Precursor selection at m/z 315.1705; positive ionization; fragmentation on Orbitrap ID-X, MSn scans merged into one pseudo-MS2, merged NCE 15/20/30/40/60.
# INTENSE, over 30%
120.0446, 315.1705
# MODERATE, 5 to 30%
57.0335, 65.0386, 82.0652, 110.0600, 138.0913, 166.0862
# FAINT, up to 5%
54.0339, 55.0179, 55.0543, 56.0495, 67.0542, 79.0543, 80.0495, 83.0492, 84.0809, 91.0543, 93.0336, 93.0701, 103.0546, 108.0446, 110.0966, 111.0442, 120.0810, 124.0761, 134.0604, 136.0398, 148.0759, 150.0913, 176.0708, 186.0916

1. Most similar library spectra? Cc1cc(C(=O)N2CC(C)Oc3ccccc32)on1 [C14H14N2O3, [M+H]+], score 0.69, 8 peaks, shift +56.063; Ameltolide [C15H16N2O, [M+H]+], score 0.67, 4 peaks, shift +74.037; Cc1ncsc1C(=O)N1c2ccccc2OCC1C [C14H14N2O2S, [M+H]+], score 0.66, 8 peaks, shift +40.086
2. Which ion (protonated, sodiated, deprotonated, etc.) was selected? [M+H]+
3. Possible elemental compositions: C18H22N2O3 (+0.6 ppm), C8H20F2N8O3 (+1.8 ppm), C13H25F3N2OS (-2.4 ppm); 18 CHNOPSFCl formulas within 5 ppm
4. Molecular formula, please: C18H22N2O3
5. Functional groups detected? amide; benzene ring
6. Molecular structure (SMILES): c1(CC(=O)N2c3ccccc3OCC2C)c(CC)noc1CC
